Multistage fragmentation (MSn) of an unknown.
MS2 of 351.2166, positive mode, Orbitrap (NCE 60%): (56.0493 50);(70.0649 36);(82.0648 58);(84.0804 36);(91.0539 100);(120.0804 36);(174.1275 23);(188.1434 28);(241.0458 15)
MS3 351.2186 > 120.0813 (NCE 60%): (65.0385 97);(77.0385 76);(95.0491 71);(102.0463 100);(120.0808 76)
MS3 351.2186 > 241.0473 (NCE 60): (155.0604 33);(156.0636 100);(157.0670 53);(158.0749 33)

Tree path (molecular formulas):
C21H27N4O+ -(C13H17N3O)-> C8H10N+
ADDUCT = [M+H-H2O]+
FORMULA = C21H28N4O2
SMILES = O=C(Cn1cc(CC2(O)CCC2)nn1)N1CCC(Cc2ccccc2)CC1
